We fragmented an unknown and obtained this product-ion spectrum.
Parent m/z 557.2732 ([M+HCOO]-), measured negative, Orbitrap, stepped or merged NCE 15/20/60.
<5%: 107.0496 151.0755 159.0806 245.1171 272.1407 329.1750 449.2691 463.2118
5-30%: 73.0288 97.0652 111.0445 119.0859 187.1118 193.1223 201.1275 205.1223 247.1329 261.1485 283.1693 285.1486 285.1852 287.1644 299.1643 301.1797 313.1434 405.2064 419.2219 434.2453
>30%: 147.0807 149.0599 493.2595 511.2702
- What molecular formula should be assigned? C30H40O7
- Metabolite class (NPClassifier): Terpenoids / Triterpenoids / Lanostane, Tirucallane and Euphane triterpenoids
- 2D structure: CC(=CC(=O)CC(C)C(=O)O)C1CC(=O)C2(C)C3=C(C(=O)CC12C)C1(C)CCC(=O)C(C)(C)C1CC3O
- Putative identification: Ganoderenic Acid D
- Which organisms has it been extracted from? Ganoderma lucidum, Ganoderma applanatum, Polyporus lipsiensis
